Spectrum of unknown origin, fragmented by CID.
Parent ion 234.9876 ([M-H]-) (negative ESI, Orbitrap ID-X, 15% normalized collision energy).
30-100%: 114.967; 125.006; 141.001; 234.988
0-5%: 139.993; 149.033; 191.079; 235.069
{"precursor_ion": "C8H5F2O4S-", "fragments": "114.967 CHF2O2S-", "formula": "C8H6F2O4S", "groups": "carboxylic acid; benzene ring", "smiles": "O=C(O)c1cccc(S(=O)(=O)C(F)F)c1"}
